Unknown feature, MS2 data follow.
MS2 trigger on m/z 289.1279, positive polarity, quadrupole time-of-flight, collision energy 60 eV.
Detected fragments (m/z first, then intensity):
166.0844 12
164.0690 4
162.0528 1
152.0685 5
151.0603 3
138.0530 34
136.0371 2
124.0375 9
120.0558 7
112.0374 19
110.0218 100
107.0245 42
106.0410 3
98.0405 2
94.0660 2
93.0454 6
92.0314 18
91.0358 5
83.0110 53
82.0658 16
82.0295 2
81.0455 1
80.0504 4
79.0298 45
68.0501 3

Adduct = [M+H]+
Formula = C12H15F3N4O
Rdbe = 6
Groups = amide; tertiary amine; piperidine; pyrimidine; trifluoromethyl
Smiles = O=C(NC1CCCN(CC(F)(F)F)C1)c1cncnc1
